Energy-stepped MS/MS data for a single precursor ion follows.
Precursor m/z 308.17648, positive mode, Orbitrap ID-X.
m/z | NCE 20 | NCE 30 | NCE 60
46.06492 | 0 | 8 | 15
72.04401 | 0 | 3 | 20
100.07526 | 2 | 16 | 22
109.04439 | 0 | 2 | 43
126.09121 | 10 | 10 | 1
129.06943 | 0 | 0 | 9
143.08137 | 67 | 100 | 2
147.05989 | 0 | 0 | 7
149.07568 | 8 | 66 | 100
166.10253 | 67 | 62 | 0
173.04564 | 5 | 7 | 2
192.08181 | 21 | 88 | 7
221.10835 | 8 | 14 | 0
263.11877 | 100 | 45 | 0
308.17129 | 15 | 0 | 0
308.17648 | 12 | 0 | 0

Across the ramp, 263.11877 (C14H16FN2O2+) is the base peak at the low end and 149.07568 (C10H10F+) at the high end.
Ionized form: [M+H]+
Neutral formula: C16H22FN3O2
Enter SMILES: CN(C)C(=O)CCNC(=O)N1CCCC1c1cccc(F)c1
